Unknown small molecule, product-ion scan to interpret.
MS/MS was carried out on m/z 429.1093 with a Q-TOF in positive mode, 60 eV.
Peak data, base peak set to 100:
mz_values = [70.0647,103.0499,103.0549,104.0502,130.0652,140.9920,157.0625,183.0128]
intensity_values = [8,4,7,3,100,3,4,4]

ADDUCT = [M+Na]+
FORMULA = C22H19ClN4O2
GROUPS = amide, benzene ring, indole, aryl chloride
SMILES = O=C(Cc1c[nH]c2ccccc12)N(Cc1nnc(-c2ccccc2Cl)o1)C1CC1
